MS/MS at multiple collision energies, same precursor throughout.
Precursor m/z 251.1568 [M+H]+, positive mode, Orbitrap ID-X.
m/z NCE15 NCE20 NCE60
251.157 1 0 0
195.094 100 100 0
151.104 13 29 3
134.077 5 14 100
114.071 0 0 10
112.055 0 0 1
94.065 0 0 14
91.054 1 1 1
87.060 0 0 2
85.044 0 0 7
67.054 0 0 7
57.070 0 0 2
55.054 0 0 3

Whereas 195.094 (C7H13F2N2O2+) is the most intense fragment under gentle conditions, 134.077 (C6H10F2N+) prevails under harsh ones.
Q: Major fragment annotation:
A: 195.094 C7H13F2N2O2+, 151.104 C6H13F2N2+, 134.077 C6H10F2N+, 114.071 C6H9FN+, 94.065 C6H8N+
Q: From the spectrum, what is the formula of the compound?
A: C11H20F2N2O2
Q: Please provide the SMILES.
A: O(C(=O)NCC1CCC(F)(F)CN1)C(C)(C)C
